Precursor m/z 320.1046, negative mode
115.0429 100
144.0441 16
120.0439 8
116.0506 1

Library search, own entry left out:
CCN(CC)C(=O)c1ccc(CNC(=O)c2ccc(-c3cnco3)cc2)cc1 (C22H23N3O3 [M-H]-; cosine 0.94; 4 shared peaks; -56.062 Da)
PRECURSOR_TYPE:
[M-H]-
neutral_monoisotopic_mass:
321.1113
Molecular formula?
C18H15N3O3
Substructures:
amide, benzene ring
Any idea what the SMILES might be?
c1cc(C(=O)NCc2ccc(C(N)=O)cc2)ccc1-c1cnco1
Instrument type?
Bruker timsTOF Pro 2
Which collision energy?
60 eV
CCS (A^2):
185.1
